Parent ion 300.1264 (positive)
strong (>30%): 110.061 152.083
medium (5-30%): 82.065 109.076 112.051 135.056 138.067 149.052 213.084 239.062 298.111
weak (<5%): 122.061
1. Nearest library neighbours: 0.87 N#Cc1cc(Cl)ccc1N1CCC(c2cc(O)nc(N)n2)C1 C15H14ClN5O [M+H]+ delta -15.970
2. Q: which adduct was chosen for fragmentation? [M+H]+
3. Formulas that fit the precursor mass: C12H15F2N5O2 (-0.9 ppm), C9H22ClN5O2S (+2.8 ppm), C15H14FN5O (+3.0 ppm); 29 CHNOPSFCl formulas within 10 ppm
4. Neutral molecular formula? C15H14FN5O
5. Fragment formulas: 239.062 C14H8FN2O+, 152.083 C7H10N3O+, 149.052 C8H6FN2+, 135.056 C7H7N2O+, 109.076 C6H9N2+
6. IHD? 11
7. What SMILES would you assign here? N#Cc1ccc(N2CCC(c3cc(O)nc(N)n3)C2)c(F)c1
8. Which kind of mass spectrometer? Bruker timsTOF Pro 2
9. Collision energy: 40 eV
10. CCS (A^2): 169.8
